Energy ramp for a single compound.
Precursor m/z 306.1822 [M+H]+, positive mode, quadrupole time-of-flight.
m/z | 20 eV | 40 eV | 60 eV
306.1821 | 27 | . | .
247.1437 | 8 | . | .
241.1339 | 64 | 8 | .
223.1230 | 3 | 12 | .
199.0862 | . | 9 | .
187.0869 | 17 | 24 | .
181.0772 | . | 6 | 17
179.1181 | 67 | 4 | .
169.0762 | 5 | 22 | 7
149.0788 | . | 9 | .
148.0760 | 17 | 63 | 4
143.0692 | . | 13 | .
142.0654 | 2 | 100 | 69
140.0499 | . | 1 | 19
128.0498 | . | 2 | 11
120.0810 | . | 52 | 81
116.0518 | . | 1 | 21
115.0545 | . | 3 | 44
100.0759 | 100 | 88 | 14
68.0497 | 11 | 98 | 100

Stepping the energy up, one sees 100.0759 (C5H10NO+) lose its lead to 68.0497 (C4H6N+).
Fragments: 241.1339 C15H17N2O+; 187.0869 C11H11N2O+; 179.1181 C10H15N2O+; 169.0762 C11H9N2+; 148.0760 C9H10NO+; 142.0654 C10H8N+; 140.0499 C10H6N+; 128.0498 C9H6N+
Formula: C16H23N3O3
Smiles: CNC(=O)c1ccc(CN(C)C(=O)C2CC(OC)CN2)cc1
Name: (2S,4S)-4-methoxy-N-methyl-N-{[4-(methylcarbamoyl)phenyl]methyl}pyrrolidine-2-carboxamide
